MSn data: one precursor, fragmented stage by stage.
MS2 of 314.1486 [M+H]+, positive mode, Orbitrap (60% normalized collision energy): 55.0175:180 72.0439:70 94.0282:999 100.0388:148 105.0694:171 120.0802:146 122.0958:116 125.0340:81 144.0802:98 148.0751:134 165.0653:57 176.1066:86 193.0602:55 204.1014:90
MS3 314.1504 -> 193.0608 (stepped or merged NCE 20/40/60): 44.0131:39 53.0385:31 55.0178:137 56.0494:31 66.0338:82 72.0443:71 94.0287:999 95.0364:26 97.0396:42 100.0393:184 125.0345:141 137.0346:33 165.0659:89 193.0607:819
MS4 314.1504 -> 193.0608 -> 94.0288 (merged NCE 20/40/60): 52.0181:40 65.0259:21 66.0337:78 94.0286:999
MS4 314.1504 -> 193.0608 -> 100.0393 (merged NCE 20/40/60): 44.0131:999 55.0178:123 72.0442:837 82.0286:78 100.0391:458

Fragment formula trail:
C17H20N3O3+ -(C8H11N)-> C9H9N2O3+ -(C4H5NO2)-> C5H4NO+
C17H20N3O3+ -(C8H11N)-> C9H9N2O3+ -(C5H3NO)-> C4H6NO2+
{"formula": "C17H19N3O3", "smiles": "Cc1ccc(NC(=O)CCC(=O)NN=Cc2ccco2)c(C)c1"}
